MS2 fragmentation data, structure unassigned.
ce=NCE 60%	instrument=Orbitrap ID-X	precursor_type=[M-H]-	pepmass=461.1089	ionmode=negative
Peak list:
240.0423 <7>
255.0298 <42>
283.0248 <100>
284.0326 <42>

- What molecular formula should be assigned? C22H22O11
- Exam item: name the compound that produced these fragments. Tectoridin
- Structure, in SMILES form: OC1C(O)C(CO)OC(Oc2cc3occ(-c4ccc(O)cc4)c(=O)c3c(O)c2OC)C1O
- Name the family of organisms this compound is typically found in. Iridaceae
